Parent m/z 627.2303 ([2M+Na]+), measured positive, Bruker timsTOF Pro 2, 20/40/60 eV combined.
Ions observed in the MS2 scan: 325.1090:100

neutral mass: 302.1201
formula: C15H18N4OS
fragments: 325.1090 C15H18N4NaOS+
